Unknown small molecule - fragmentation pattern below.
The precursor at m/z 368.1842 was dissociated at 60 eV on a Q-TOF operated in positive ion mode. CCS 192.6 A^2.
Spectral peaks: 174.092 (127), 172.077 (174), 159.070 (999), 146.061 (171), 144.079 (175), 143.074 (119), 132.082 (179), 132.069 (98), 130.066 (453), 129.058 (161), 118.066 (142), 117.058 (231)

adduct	[M+H]+
formula	C18H21N7O2
smiles	CCc1ccccc1-n1cc(C(=O)N2CCCC(c3nc(=O)[nH][nH]3)C2)nn1
